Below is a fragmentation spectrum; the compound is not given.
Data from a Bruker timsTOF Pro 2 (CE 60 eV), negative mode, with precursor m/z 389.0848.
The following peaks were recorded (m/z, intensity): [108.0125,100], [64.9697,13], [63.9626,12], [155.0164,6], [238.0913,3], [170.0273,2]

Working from [M-H]-: M = 389.0848 + 1.0073 = 390.0921 Da.
Formula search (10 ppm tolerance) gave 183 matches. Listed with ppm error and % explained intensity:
C13H16F2N6O4S -0.3 ppm, 100%
C15H22N2O6S2 +0.4 ppm, 100%
C18H19ClN4O2S +0.9 ppm, 100%
C17H19N4O3PS +1.4 ppm, 100%
Equal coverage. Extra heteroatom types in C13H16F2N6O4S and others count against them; C15H22N2O6S2 stands (+0.4 ppm, RDBE 6).
Proposed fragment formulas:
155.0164 C7H7O2S-, loss of C8H14N2O4S
108.0125 C2H6NO2S-, loss of C13H15NO4S
64.9697 HO2S-, loss of C15H20N2O4S
63.9626 O2S-, loss of C15H21N2O4S
Each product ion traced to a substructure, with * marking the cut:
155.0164 *c1cccc(S(*)(=O)=O)c1C
108.0125 *S(=O)(=O)N(C)C
Compound: Cc1c(C(=O)O)cccc1S(=O)(=O)N1CCCC(S(=O)(=O)N(C)C)C1; Formula: C15H22N2O6S2
